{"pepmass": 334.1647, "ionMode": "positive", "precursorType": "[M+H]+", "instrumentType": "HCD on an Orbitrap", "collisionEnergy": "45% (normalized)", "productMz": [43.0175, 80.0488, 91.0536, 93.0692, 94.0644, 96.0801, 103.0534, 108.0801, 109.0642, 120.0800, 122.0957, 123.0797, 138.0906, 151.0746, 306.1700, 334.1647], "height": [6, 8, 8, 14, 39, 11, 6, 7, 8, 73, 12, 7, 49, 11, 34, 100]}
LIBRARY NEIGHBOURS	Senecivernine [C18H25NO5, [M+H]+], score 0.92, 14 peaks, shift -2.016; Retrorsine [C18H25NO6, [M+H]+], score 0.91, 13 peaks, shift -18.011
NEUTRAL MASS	333.1576
FORMULA	C18H23NO5
NAME	Seneciphylline
SMILES	OC1(C)C(=C)CC(=CC)C(=O)OC2CCN3CC=C(COC1=O)C23
REPORTED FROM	Senecio vulgaris, Jacobaea vulgaris, Senecio inaequidens, Senecio vernalis and 40 more
